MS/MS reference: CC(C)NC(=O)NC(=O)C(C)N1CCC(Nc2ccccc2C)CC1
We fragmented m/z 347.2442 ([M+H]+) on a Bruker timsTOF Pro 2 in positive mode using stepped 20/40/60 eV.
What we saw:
98.097 175
99.056 58
110.097 201
134.097 37
153.103 510
155.119 116
160.113 192
181.098 298
217.171 80
262.192 83
288.171 999
347.245 55
